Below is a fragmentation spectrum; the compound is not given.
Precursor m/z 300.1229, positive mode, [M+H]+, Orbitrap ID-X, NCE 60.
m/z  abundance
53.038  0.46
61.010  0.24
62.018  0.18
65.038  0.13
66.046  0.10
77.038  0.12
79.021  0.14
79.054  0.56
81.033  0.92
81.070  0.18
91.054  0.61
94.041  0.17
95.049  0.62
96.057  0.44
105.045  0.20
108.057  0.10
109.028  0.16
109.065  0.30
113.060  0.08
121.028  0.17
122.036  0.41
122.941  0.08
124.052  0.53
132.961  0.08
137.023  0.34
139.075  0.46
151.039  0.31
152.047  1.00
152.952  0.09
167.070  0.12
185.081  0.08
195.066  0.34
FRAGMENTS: 109.065 C7H9O+; 91.054 C7H7+; 81.070 C6H9+; 79.054 C6H7+; 77.038 C6H5+
FORMULA: C17H17NO4
RDBE: 10
SMILES: O=C(O)CC(NC(=O)OCc1ccccc1)c1ccccc1
